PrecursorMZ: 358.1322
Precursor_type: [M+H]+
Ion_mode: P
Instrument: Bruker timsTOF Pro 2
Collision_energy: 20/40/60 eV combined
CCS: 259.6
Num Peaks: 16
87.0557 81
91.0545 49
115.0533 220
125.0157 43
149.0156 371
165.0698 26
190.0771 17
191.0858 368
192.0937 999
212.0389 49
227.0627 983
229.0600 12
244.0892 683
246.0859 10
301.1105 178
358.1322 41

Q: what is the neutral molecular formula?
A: C19H20ClN3O2
Q: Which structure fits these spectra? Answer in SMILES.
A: NCC(=O)NCC(=O)N1Cc2cc(Cl)ccc2CC1c1ccccc1
